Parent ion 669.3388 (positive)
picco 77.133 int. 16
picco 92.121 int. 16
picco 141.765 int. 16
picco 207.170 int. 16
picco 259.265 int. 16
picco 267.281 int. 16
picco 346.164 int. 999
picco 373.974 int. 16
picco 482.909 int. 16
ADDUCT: [2M+Na]+
FORMULA: C18H21N5O
FRAGMENTS: 346.164 C18H21N5NaO+
INSTRUMENT: Bruker timsTOF Pro 2
COLLISION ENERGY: 40 eV
CCS: 262.3
